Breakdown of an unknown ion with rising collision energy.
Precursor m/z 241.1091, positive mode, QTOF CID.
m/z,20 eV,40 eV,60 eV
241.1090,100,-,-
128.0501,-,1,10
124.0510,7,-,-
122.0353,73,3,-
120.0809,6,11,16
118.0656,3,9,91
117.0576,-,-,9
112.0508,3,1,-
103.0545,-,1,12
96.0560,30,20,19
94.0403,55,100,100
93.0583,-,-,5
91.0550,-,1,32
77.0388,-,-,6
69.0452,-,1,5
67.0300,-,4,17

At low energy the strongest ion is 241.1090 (C13H13N4O+), but at high energy 94.0403 (C4H4N3+) outgrows it.
Adduct: [M+H]+
Fragments: 122.0353 C5H4N3O+, 120.0809 C8H10N+, 118.0656 C8H8N+, 103.0545 C8H7+, 96.0560 C4H6N3+, 94.0403 C4H4N3+, 91.0550 C7H7+
Formula: C13H12N4O
Smiles: Nc1nccnc1C(=O)N1CCc2ccccc21
